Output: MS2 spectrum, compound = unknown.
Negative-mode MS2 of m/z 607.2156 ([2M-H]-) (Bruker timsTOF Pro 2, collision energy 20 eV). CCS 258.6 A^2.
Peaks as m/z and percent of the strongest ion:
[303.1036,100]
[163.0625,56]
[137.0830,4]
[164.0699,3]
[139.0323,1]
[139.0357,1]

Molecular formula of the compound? C13H16N6OS. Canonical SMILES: O=C(NCc1nc(C2CC2)n[nH]1)Nc1nc2c(s1)CCC2. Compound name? 1-{4H,5H,6H-cyclopenta[d][1,3]thiazol-2-yl}-3-[(3-cyclopropyl-1H-1,2,4-triazol-5-yl)methyl]urea.
